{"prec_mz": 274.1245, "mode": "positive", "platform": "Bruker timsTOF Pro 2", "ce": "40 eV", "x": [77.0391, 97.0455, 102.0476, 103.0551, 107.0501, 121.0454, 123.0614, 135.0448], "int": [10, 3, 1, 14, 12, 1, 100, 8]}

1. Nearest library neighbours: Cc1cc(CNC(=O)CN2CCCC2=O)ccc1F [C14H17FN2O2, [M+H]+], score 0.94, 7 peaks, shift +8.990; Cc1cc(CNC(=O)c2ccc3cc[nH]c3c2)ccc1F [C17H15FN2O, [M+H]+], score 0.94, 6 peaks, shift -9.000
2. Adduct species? [M+H]+
3. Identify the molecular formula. C16H16FNO2
4. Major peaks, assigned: 135.0448 C8H7O2+, 123.0614 C8H8F+, 97.0455 C6H6F+, 77.0391 C6H5+
5. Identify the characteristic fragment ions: 77.0391 = phenyl
6. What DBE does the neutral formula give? 9
7. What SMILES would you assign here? c1c(C)ccc(F)c1CNCc1ccc(C(=O)O)cc1
